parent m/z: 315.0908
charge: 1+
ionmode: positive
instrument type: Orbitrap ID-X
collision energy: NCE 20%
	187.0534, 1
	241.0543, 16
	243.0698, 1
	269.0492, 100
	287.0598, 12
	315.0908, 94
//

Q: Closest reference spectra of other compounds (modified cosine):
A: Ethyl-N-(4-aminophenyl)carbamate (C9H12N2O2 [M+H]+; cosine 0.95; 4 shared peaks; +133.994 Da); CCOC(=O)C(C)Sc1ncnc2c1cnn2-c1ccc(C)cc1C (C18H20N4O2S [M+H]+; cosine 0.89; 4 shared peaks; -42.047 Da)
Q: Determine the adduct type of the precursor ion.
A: [M+H]+
Q: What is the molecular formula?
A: C15H14N4O2S
Q: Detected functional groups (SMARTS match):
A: ester; thioether; benzene ring; pyrazole; pyrimidine
Q: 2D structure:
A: CCOC(=O)CSc1ncnc2c1cnn2-c1ccccc1
Q: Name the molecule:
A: ethyl 2-({1-phenyl-1H-pyrazolo[3,4-d]pyrimidin-4-yl}sulfanyl)acetate
